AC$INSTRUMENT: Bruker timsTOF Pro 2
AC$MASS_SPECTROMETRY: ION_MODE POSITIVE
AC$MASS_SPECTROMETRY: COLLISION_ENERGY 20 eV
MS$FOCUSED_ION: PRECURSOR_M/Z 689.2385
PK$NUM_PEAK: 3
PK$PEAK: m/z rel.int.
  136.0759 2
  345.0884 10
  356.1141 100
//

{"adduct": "[2M+Na]+", "neutral_mass": "333.1244", "formula": "C17H20ClN3O2", "smiles": "Cc1cn(C)nc1C(=O)NC1(Cc2ccc(Cl)cc2)CCOC1"}
